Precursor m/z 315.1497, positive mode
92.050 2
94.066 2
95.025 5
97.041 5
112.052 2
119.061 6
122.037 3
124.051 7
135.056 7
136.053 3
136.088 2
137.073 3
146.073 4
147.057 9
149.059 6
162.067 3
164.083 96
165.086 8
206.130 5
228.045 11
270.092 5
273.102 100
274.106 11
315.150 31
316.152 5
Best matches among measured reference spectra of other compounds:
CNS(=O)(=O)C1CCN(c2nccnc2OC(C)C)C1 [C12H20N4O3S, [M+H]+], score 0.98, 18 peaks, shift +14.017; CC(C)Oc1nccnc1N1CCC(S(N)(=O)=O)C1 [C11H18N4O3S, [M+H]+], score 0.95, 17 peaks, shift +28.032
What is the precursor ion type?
[M+H]+
Anyone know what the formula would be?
C13H22N4O3S
Major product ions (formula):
273.102 C10H17N4O3S+, 228.045 C8H10N3O3S+, 164.083 C8H10N3O+
Assigned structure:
C1(S(=O)(=O)NCC)CCN(c2nccnc2OC(C)C)C1
Instrument:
Bruker timsTOF Pro 2
Which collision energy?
stepped 20/40/60 eV
CCS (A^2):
169.8
